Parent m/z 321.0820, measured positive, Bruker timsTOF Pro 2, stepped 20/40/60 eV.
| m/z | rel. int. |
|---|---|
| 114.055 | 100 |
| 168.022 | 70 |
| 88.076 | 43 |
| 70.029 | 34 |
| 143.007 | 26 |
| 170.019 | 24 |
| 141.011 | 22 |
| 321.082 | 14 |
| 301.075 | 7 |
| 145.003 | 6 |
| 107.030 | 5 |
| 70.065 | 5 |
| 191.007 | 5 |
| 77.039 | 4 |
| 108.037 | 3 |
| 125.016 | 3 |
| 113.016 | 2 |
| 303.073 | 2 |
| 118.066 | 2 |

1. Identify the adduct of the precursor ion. [M+H]+
2. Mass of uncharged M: 320.0739
3. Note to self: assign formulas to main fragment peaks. 301.075 C13H15ClFN2O3+, 191.007 C8H6ClF2O+, 168.022 C8H7ClNO+, 114.055 C5H8NO2+, 88.076 C4H10NO+, 77.039 C6H5+, 70.065 C4H8N+, 70.029 C3H4NO+
4. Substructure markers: 77.039 = phenyl
5. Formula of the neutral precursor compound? C13H15ClF2N2O3
6. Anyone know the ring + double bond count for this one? 6
7. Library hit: N-{[5-chloro-2-(difluoromethoxy)phenyl]methyl}morpholine-4-carboxamide
8. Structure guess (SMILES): O=C(NCc1cc(Cl)ccc1OC(F)F)N1CCOCC1
